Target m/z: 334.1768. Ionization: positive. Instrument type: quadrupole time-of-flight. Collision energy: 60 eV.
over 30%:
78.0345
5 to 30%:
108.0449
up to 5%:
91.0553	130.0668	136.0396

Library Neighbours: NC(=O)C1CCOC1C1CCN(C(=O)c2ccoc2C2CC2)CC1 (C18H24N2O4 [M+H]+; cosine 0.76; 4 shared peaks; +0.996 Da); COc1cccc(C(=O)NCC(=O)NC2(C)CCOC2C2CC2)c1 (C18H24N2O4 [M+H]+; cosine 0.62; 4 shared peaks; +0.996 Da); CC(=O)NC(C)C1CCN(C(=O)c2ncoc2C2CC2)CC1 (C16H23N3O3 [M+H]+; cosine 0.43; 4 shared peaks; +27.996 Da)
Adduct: [M+H]+
Formula: C17H23N3O4
Fragments: 108.0449 C6H6NO+; 78.0345 C5H4N+
Name: (2R,5S)-5-[1-(3-methoxypyridine-2-carbonyl)piperidin-4-yl]oxolane-2-carboxamide
Smiles: COc1cccnc1C(=O)N1CCC(C2CCC(C(N)=O)O2)CC1
